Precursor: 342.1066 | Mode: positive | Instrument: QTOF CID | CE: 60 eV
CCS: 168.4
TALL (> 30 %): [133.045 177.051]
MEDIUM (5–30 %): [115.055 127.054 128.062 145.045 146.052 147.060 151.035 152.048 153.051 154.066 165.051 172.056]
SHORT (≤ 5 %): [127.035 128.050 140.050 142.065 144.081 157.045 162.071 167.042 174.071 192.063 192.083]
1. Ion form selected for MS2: [M+H]+
2. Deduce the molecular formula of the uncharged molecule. C15H14F3N3O3
3. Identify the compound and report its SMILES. O=C(c1noc(C)n1)N1CC(O)CC1c1ccccc1C(F)(F)F
